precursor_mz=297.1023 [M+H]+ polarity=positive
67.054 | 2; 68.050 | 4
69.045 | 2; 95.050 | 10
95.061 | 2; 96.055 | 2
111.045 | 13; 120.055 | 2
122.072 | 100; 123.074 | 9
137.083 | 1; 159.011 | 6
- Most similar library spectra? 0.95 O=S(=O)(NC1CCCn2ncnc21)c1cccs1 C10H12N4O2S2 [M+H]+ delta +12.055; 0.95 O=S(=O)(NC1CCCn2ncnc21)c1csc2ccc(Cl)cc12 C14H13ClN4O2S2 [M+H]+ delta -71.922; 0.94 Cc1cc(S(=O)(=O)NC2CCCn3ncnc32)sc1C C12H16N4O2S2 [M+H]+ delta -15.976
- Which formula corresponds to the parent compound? C12H16N4O3S
- Precursor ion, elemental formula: C12H17N4O3S+
- Fragment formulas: 159.011 C6H7O3S+; 122.072 C6H8N3+; 95.050 C6H7O+
- Which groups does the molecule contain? sulfonamide, furan
- Enter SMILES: Cc1cc(S(=O)(=O)NC2CCCn3ncnc32)c(C)o1
- Which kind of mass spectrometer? Bruker timsTOF Pro 2
- Collision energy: 40 eV
- CCS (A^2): 166.3
